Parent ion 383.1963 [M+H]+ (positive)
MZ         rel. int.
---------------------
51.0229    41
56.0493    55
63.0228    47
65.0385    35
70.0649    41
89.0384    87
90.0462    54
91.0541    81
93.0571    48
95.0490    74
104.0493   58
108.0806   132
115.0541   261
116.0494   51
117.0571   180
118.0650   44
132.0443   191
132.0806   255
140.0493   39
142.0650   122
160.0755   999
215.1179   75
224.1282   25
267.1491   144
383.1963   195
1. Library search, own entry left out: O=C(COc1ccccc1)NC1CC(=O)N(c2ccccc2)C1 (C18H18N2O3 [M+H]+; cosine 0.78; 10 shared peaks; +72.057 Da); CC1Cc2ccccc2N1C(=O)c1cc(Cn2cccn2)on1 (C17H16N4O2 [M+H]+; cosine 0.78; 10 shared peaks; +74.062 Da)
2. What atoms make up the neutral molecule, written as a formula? C22H26N2O4
3. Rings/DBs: 11
4. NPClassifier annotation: Alkaloids; Tryptophan alkaloids; Simple oxindole alkaloids
5. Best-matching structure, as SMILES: C=CC1CN2CCC3(C(=O)Nc4ccccc43)C2CC1C(=COC)C(=O)OC
6. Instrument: Orbitrap ID-X, MSn scans merged into one pseudo-MS2
7. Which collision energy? stepped or merged NCE 20/40/45/60
